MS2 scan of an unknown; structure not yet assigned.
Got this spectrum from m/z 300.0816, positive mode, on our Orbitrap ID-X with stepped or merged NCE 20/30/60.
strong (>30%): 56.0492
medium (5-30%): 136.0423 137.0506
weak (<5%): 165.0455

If [M+H]+ is correct, the neutral compound is 300.0816 - 1.0073 = 299.0743 Da.
Taking C12H14FN3O3S from the 25 candidates at 5 ppm (+1.1 ppm error, RDBE 7).
Interpretation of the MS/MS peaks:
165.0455 C8H6FN2O+, loss of C4H9NO2S
137.0506 C7H6FN2+, loss of C5H9NO3S
136.0423 C4H10NO2S+, loss of C8H5FN2O
56.0492 C3H6N+, loss of C9H9FN2O3S
Taken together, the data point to CS(=O)(=O)CCC(N)c1nc(-c2ccccc2F)no1 (C12H14FN3O3S).
